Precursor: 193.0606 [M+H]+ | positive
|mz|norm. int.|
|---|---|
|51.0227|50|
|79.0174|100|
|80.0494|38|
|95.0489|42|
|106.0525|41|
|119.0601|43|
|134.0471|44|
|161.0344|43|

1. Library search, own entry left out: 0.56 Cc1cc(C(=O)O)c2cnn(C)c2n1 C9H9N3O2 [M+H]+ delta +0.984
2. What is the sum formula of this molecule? C9H8N2O3
3. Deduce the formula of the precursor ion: C9H9N2O3+
4. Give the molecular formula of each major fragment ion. 161.0344 C8H5N2O2+; 134.0471 C7H6N2O+; 119.0601 C7H7N2+; 106.0525 C6H6N2+
5. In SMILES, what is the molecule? Cn1c(=O)[nH]c2cc(C(=O)O)ccc21
6. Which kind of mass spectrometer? Orbitrap ID-X
7. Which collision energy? NCE 60%
